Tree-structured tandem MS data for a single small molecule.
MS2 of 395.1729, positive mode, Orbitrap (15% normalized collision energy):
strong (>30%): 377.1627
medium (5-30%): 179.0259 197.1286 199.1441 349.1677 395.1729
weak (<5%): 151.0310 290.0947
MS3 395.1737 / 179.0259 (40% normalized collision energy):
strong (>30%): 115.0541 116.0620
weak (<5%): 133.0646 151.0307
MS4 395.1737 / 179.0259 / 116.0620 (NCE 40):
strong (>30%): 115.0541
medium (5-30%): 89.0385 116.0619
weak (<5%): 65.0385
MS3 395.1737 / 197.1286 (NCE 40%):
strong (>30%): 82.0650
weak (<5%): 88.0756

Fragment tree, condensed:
C20H28ClN2O4+, minus C10H20N2O3 gives C10H8ClO+, minus CClO gives C9H8+
C20H28ClN2O4+, minus C10H11ClO2 gives C10H17N2O2+
Question: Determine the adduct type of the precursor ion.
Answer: [M+H]+
Question: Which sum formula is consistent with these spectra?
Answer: C20H27ClN2O4
Question: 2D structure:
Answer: CCC(O)(C(=O)N1CCC(C(=O)N2CCOCC2)CC1)c1cccc(Cl)c1
